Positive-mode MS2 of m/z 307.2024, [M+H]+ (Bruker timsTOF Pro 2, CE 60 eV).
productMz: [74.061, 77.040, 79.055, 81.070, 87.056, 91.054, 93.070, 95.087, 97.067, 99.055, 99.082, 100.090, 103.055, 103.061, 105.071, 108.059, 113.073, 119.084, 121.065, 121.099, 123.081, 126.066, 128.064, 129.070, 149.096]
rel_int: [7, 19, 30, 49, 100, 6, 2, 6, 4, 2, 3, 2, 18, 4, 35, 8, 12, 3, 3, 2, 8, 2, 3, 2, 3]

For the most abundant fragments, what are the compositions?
105.071 C8H9+; 87.056 C3H7N2O+; 81.070 C6H9+; 79.055 C6H7+; 77.040 C6H5+
Anyone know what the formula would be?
C17H26N2O3
Note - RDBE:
6
Groups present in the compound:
urea; benzene ring
Give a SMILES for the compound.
Cc1cccc(C)c1OCCNC(=O)NC1CCOC(C)C1
